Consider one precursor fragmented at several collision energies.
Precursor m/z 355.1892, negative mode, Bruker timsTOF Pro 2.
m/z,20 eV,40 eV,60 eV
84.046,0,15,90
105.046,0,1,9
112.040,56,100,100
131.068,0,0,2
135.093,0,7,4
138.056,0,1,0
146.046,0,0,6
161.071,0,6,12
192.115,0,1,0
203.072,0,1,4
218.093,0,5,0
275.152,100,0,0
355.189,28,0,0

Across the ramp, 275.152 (C14H19N4O2-) is the base peak at the low end and 112.040 (C5H6NO2-) at the high end.
Adduct: [M-H]-
Fragments: 275.152 C14H19N4O2-, 161.071 C9H9N2O-, 112.040 C5H6NO2-, 84.046 C4H6NO-
Formula: C18H24N6O2
Smiles: Cc1c(C2C(C(=O)N(C)Cc3cc[nH]n3)CC(=O)N2C2CC2)cnn1C
